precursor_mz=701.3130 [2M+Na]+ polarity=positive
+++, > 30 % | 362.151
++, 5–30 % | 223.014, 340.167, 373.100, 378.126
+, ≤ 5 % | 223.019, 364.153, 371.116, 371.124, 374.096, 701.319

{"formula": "C16H25N3O3S", "groups": "amide; sulfonamide; pyrrolidine", "smiles": "Cc1[nH]c(C(=O)N2CCCC2C2CCCC2)c(C)c1S(N)(=O)=O", "instrument": "Bruker timsTOF Pro 2", "collision_energy": "20/40/60 eV combined", "ccs": "257.9"}
